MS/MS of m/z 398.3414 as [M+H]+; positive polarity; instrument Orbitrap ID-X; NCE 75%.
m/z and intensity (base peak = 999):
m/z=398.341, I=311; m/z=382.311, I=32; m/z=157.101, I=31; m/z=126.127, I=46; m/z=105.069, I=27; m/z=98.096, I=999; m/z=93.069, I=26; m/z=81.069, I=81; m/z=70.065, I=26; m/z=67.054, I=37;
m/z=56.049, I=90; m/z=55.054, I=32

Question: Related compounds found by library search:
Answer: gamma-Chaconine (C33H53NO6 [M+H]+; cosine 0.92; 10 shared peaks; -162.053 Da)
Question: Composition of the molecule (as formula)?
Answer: C27H43NO
Question: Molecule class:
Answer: Lipids and lipid-like molecules / Steroids and steroid derivatives
Question: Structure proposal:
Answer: C12C(C)C3CCC(C)CN3C1CC1C3CC=C4CC(O)CCC4(C)C3CCC12C
Question: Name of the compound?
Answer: Solanidine
Question: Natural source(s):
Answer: Solanum tuberosum, Veratrum taliense, Solanum chacoense, Fritillaria tortifolia, among others
